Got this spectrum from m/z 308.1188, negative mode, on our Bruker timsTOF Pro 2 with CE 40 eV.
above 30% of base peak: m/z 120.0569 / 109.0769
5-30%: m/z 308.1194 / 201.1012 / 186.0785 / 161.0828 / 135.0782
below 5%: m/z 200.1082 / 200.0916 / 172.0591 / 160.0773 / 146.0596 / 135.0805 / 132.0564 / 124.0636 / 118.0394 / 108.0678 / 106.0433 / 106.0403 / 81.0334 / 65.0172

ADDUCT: [M-H]-
CANDIDATE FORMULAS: C13H19N5O2S (+0.4 ppm), C12H24ClN3O2S (-5.5 ppm), C10H21Cl2N7 (+8.2 ppm); 31 CHNOPSFCl formulas within 10 ppm
FORMULA: C13H19N5O2S
FRAGMENTS: 120.0569 C6H6N3-; 109.0769 C6H9N2-; 108.0678 C6H8N2-; 106.0403 C5H4N3-
GROUPS: sulfonamide; imidazole; pyrimidine
SMILES: c1(S(=O)(=O)Nc2cc(CC)nc(C)n2)cn(C(C)C)cn1
